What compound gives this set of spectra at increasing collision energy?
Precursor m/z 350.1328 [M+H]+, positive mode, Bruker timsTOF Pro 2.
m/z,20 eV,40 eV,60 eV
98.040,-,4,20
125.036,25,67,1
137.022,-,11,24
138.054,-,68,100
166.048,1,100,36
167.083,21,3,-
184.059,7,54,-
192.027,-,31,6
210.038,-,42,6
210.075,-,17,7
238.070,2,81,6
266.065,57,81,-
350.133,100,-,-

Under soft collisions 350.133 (C14H19F3N3O4+) leads; under hard collisions 138.054 (C5H7F3N+) leads.
{"fragments": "238.070 C9H11F3NO3+, 210.075 C8H11F3NO2+, 210.038 C7H7F3NO3+, 192.027 C7H5F3NO2+, 166.048 C6H7F3NO+, 138.054 C5H7F3N+, 137.022 C5H4F3O+", "formula": "C14H18F3N3O4", "smiles": "CC(C)c1noc(CCC(=O)N2CC(C(=O)O)C(C(F)(F)F)C2)n1", "name": "(3S,4S)-1-{3-[3-(propan-2-yl)-1,2,4-oxadiazol-5-yl]propanoyl}-4-(trifluoromethyl)pyrrolidine-3-carboxylic acid"}
